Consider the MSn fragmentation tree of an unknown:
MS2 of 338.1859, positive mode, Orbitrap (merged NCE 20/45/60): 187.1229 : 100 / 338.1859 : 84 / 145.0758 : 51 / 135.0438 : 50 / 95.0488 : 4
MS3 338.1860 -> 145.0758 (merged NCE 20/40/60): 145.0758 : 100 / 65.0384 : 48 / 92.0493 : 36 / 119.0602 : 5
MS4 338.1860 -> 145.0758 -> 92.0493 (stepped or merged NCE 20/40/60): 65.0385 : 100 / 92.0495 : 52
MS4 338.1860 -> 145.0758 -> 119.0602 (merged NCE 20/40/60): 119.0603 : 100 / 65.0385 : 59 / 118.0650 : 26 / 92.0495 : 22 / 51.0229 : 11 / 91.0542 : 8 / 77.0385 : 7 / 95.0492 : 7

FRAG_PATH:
C20H24N3O2+ -(C11H15NO2)-> C9H9N2+ -(C3H3N)-> C6H6N+
C20H24N3O2+ -(C11H15NO2)-> C9H9N2+ -(C2H2)-> C7H7N2+
Question: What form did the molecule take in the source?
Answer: [M+H]+
Question: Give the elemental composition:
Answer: C20H23N3O2
Question: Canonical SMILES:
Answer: CCCn1c(CCNC(=O)c2ccccc2OC)nc2ccccc21
